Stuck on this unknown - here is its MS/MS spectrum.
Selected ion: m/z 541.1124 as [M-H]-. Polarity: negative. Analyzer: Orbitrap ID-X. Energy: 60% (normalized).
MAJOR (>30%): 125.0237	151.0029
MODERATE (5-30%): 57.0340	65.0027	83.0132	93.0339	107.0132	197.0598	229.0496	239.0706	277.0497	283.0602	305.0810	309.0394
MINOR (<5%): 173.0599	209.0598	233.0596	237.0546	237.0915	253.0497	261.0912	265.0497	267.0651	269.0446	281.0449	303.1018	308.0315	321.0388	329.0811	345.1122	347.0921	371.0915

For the [M-H]- case the neutral comes to 541.1124 + 1.0073 = 542.1197 Da.
Considering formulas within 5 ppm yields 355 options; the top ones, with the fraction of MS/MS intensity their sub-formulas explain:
C29H25F3O3S2 -0.1 ppm, 100%
C23H19FN6O9 -0.1 ppm, 100%
C20H24Cl2N8O6 +0.2 ppm, 100%
C30H22O10 -3.0 ppm, 100%
Parsimony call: C30H22O10 (-3.0 ppm, RDBE 20) beats C29H25F3O3S2, which covers the fragments equally but needs more heteroatom kinds.
Subformula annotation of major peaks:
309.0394 C17H9O6-, loss of C13H12O4
283.0602 C16H11O5-, loss of C14H10O5
277.0497 C17H9O4-, loss of C13H12O6
151.0029 C7H3O4-, loss of C23H18O6
125.0237 C6H5O3-, loss of C24H16O7
107.0132 C6H3O2-, loss of C24H18O8
57.0340 C3H5O-, loss of C27H16O9
The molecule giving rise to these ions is O=C1c2c(O)cc(O)cc2OC(c2ccc(O)cc2)C1C1C(=O)c2c(O)cc(O)cc2OC1c1ccc(O)cc1 (C30H22O10).
Where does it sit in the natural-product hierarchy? Shikimates and Phenylpropanoids / Flavonoids / Flavanones
Most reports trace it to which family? Thymelaeaceae
